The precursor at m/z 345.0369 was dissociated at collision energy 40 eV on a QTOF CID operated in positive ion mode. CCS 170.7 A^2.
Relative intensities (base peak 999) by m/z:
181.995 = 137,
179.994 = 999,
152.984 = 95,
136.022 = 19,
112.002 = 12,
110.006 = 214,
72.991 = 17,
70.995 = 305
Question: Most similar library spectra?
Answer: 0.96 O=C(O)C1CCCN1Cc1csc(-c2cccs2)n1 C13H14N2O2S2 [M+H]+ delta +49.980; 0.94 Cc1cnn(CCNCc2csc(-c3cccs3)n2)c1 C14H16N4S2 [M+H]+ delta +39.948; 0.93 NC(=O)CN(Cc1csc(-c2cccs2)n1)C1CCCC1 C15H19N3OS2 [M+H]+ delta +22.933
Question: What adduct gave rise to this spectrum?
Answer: [M+H]+
Question: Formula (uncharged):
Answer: C16H12N2O3S2
Question: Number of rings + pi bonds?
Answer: 12
Question: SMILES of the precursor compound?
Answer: O=C1COc2cccc(OCc3csc(-c4cccs4)n3)c2N1
